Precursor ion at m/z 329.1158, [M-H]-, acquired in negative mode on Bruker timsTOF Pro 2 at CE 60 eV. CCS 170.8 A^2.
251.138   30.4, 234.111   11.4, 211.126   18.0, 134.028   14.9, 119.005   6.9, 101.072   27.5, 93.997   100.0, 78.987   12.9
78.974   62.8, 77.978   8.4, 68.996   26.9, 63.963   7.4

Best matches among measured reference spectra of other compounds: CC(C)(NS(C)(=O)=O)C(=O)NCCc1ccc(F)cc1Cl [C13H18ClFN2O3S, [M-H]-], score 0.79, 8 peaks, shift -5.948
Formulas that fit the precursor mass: C12H21F3N2O3S (+1.8 ppm), C10H18F4N6S (-5.8 ppm), C11H19N6O4P (+7.7 ppm); 62 CHNOPSFCl formulas within 10 ppm
What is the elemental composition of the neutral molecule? C12H21F3N2O3S
Formula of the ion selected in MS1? C12H20F3N2O3S-
Annotate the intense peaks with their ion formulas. 251.138 C11H18F3N2O-; 101.072 C4H9N2O-; 93.997 CH4NO2S-; 78.974 HNO2S-; 68.996 CF3-
Determine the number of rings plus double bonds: 2
Q: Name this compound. 2-methanesulfonamido-2-methyl-N-[4-(trifluoromethyl)cyclohexyl]propanamide
Resolved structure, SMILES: CC(C)(NS(C)(=O)=O)C(=O)NC1CCC(C(F)(F)F)CC1
